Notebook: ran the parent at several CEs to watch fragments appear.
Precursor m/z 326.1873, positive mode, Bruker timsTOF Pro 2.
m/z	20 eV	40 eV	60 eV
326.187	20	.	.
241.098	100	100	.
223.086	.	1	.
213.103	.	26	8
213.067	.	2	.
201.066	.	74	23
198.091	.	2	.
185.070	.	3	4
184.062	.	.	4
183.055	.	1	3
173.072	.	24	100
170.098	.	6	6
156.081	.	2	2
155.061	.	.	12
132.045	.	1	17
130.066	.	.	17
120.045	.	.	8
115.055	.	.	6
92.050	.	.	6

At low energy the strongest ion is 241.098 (C14H13N2O2+), but at high energy 173.072 (C10H9N2O+) outgrows it.
Q: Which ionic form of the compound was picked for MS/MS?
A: [M+H]+
Q: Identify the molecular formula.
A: C19H23N3O2
Q: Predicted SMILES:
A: O=C(CCc1nc2ccccc2c(=O)n1C1CC1)NCC1CCC1
Q: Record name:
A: N-(cyclobutylmethyl)-3-(3-cyclopropyl-4-oxo-3,4-dihydroquinazolin-2-yl)propanamide
